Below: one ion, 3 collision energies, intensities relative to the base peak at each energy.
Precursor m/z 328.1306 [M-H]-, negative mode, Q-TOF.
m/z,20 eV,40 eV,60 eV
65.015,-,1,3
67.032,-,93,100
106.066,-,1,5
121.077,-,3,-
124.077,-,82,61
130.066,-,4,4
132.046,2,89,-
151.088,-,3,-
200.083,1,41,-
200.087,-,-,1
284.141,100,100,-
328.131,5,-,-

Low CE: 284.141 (C16H18N3O2-) most intense. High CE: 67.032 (C3H3N2-) most intense.
Question: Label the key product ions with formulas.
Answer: 284.141 C16H18N3O2-; 200.083 C11H10N3O-; 132.046 C8H6NO-; 124.077 C7H10NO-; 67.032 C3H3N2-
Question: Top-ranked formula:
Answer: C17H19N3O4
Question: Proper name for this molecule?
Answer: 2-{3-[1-(oxan-4-yl)-1H-pyrazole-3-amido]phenyl}acetic acid
Question: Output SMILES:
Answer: O=C(O)Cc1cccc(NC(=O)c2ccn(C3CCOCC3)n2)c1
